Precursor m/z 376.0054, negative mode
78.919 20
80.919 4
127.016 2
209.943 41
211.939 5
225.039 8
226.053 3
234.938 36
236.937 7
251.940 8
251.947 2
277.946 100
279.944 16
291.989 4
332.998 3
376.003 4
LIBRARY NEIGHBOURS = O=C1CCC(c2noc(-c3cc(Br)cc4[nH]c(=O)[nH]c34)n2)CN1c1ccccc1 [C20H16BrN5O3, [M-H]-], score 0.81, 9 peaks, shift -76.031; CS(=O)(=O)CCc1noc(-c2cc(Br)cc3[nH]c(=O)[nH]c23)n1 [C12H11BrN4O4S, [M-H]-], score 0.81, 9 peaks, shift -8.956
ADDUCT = [M-H]-
NEUTRAL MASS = 377.0124
FORMULA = C14H12BrN5O3
FRAGMENTS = 78.919 Br-
GROUPS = lactam, benzene ring, imidazole, aryl bromide
SMILES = c1(-c2cc(Br)cc3[nH]c(=O)[nH]c23)nc(C2CCC(=O)NC2)no1
INSTRUMENT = Bruker timsTOF Pro 2
COLLISION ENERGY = 40 eV
CCS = 182.1
